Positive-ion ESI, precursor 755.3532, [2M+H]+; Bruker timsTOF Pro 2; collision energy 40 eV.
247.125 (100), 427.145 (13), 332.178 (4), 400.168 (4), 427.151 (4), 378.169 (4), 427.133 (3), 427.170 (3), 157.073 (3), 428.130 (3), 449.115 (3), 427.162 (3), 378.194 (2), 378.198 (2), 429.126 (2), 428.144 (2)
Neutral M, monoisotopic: 377.1739
Based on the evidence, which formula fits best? C22H23N3O3
What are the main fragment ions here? 332.178 C21H22N3O+, 247.125 C17H15N2+
What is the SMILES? O=C(O)C1(CNCc2cn(Cc3ccccc3)nc2-c2ccccc2)COC1
